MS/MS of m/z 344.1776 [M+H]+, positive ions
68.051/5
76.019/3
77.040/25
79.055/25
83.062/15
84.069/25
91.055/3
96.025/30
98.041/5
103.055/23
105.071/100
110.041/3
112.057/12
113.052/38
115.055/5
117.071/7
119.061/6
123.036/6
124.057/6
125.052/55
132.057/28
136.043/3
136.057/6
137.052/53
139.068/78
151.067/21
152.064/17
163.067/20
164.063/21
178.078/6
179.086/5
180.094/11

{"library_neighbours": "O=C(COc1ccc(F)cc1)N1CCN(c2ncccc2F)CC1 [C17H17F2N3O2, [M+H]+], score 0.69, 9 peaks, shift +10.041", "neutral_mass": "343.1696", "formula": "C19H22FN3O2", "fragments": "164.063 C8H7FN3+, 151.067 C8H8FN2+, 139.068 C7H8FN2+, 137.052 C7H6FN2+, 125.052 C6H6FN2+, 113.052 C5H6FN2+, 96.025 C5H3FN+, 84.069 C4H8N2+", "smiles": "COCc1cccc(CC(=O)N2CCN(c3ncccc3F)CC2)c1", "instrument": "Bruker timsTOF Pro 2", "collision_energy": "60 eV", "ccs": "169.1"}
